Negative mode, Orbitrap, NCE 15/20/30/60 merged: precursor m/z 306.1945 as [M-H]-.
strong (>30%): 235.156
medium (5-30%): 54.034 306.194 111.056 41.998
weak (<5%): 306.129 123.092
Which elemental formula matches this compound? C15H25N5O2. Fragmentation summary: 235.156 C12H19N4O-; 111.056 C5H7N2O-; 54.034 C3H4N-; 41.998 CNO-. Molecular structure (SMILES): CCNC(=O)N1CCC(NC(=O)c2cc(C(C)C)nn2C)C1.
